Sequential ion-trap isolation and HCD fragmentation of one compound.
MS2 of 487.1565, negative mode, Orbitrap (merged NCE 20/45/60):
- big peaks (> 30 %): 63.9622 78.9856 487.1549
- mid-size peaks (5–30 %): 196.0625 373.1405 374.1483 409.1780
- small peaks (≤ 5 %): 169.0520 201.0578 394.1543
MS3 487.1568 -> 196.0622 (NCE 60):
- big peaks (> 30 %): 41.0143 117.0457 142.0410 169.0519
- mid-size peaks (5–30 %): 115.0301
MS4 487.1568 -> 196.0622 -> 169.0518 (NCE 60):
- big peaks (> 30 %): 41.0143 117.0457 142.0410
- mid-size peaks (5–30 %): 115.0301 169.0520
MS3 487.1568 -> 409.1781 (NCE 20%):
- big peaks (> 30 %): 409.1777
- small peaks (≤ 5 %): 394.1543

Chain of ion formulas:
C22H24FN6O4S- -(CH2O2S)-> C21H22FN6O2-
1. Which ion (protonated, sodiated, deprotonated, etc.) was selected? [M-H]-
2. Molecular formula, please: C22H25FN6O4S
3. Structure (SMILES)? COc1cc(N2CCOCC2)ccc1Nc1ncc(F)c(Nc2ccccc2NS(C)(=O)=O)n1
